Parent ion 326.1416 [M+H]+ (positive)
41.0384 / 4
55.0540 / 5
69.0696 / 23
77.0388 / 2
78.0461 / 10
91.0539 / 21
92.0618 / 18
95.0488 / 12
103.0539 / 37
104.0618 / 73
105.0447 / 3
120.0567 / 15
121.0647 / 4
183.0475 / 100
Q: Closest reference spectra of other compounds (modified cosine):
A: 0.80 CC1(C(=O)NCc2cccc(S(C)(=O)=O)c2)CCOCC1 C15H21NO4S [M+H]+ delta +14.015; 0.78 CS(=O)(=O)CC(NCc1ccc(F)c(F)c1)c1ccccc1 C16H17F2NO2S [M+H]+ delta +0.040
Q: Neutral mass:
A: 325.1348
Q: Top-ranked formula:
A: C16H23NO4S
Q: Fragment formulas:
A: 183.0475 C9H11O2S+; 120.0567 C8H8O+; 104.0618 C8H8+; 103.0539 C8H7+; 95.0488 C6H7O+; 92.0618 C7H8+; 91.0539 C7H7+; 69.0696 C5H9+
Q: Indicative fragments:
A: 91.0539 = benzyl/tropylium
Q: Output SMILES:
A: Cc1ccc(CNC(=O)C2(C(C)C)COC2)cc1S(C)(=O)=O
Q: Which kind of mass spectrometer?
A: Orbitrap ID-X
Q: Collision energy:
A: 60% (normalized)
